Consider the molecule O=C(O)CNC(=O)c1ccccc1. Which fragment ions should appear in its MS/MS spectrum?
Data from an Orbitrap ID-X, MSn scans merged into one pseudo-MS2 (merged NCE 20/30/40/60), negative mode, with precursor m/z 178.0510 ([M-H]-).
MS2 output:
# Product m/z|abundance|label
41.9982|0.03|CNO-
56.0137|0.02|C2H2NO-
132.0449|0.09|C8H6NO-
134.0605|1.00|C8H8NO-
178.0503|0.58|C9H8NO3-
